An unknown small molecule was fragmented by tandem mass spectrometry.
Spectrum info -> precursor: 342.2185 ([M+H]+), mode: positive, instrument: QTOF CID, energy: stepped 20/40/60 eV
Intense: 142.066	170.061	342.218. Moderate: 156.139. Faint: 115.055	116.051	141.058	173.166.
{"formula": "C20H27N3O2", "groups": "amide, methoxy, tertiary amine, benzene ring, pyridine, piperidine", "smiles": "COCCN1CCC(CNC(=O)Cc2cccc3cccnc23)CC1", "name": "N-{[1-(2-methoxyethyl)piperidin-4-yl]methyl}-2-(quinolin-8-yl)acetamide"}
